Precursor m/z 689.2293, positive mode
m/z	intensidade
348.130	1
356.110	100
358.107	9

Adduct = [2M+Na]+
Formula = C18H20FNO2S
Instrument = Bruker timsTOF Pro 2
Collision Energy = 20 eV
Ccs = 256.5
